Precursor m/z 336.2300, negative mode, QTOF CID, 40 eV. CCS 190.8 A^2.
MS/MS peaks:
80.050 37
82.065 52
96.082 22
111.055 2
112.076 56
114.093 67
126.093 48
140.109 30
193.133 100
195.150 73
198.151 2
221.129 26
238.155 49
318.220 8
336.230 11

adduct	[M-H]-
formula	C18H31N3O3
smiles	O=C(C1CCCCC1)N1CCC(NC(=O)N2CCCC2CCO)C1
